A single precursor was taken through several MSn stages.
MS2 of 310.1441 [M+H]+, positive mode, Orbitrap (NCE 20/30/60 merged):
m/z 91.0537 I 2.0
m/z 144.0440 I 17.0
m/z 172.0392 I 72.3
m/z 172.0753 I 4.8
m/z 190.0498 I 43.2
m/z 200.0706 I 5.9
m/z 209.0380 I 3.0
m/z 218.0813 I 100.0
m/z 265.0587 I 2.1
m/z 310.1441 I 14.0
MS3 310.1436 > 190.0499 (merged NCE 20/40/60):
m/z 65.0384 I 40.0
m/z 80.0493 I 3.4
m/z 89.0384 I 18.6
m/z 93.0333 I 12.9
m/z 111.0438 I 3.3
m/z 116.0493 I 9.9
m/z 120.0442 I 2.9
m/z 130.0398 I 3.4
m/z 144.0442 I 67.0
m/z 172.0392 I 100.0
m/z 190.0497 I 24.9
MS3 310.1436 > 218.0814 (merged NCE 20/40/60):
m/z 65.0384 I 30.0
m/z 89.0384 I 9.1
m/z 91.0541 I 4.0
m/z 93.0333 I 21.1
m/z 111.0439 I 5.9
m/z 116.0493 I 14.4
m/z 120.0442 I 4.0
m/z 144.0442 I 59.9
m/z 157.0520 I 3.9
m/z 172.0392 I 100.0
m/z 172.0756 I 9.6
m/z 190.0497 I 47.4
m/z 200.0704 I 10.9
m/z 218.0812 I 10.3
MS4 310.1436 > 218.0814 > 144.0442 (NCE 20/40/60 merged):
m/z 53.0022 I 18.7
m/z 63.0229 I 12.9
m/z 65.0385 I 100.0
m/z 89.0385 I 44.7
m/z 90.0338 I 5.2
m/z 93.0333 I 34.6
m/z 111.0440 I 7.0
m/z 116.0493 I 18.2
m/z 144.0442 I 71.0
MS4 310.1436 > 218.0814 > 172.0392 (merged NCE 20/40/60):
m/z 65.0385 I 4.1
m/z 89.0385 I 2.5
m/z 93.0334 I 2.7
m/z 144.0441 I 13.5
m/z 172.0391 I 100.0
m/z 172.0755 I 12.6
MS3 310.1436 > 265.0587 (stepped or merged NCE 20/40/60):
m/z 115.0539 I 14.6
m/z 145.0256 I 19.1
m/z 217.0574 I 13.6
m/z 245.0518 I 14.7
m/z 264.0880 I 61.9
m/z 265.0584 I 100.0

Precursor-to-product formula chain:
C19H20NO3+ -(C9H12)-> C10H8NO3+
C19H20NO3+ -(C7H8)-> C12H12NO3+ -(C3H6O2)-> C9H6NO+
C19H20NO3+ -(C7H8)-> C12H12NO3+ -(C2H6O)-> C10H6NO2+
Which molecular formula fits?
C19H19NO3
Which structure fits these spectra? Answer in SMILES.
CCOc1ccccc1N1C(=O)C2C3C=CC(C4CC34)C2C1=O
